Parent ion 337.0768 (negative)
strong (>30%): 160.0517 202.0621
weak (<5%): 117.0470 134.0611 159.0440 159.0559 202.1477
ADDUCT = [M-H]-
CANDIDATE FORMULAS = C17H14N4O2S (+1.0 ppm), C16H19ClN2O2S (-4.4 ppm), C21H16ClFO (-9.7 ppm); 104 CHNOPSFCl formulas within 10 ppm
FORMULA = C17H14N4O2S
GROUPS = amide; benzene ring
NAME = 3-acetamido-N-(3-phenyl-1,2,4-thiadiazol-5-yl)benzamide
SMILES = CC(=O)Nc1cccc(C(=O)Nc2nc(-c3ccccc3)ns2)c1
INSTRUMENT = Bruker timsTOF Pro 2
COLLISION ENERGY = 40 eV
CCS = 185.7
